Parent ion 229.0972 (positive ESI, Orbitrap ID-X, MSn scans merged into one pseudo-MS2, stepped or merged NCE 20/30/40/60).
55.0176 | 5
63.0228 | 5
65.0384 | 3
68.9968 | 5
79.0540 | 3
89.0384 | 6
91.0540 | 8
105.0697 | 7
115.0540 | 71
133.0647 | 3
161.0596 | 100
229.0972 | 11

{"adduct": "[M+H]+", "neutral_mass": "228.0899", "formula": "C13H12N2O2", "diagnostic_ions": "91.0540 = benzyl/tropylium", "class": "Cinnamic acids and derivatives / Cinnamic acids", "name": "ozagrel", "smiles": "O=C(O)C=Cc1ccc(Cn2ccnc2)cc1"}
